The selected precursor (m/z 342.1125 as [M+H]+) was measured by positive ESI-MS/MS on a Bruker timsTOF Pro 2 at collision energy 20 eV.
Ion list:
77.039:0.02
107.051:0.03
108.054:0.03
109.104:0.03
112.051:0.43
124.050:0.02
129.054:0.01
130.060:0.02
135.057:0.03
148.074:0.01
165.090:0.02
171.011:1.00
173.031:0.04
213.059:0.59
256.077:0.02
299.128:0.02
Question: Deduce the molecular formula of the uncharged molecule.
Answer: C14H19N3O5S
Question: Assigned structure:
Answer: C(CNS(=O)(=O)c1ccc(OC(C)C)c(C)c1)c1nc(=O)o[nH]1
